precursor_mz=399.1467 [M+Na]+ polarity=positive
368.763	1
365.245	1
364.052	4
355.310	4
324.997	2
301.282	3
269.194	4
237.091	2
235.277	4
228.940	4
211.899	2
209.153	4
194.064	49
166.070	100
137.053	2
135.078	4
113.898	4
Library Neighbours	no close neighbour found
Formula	C18H24N4O3S
Precursor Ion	C18H24N4NaO3S+
Fragments	194.064 C10H12NOS+; 166.070 C9H12NS+
Smiles	COC1CC(c2nnc(C)o2)N(C(=O)c2sc(C3CCCC3)nc2C)C1
Instrument	Bruker timsTOF Pro 2
Collision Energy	60 eV
Ccs	204.4
